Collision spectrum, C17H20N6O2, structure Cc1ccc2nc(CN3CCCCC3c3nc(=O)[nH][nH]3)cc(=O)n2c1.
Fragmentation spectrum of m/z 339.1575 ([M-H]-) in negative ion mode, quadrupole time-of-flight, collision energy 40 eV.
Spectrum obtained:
over 30% at m/z 187.0743	188.0829	240.1145	283.1557.
5 to 30% at m/z 98.0356	107.0611	150.0672	167.0931	171.0549	200.0838	268.1438	311.1497.
Ion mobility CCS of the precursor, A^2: 192.2
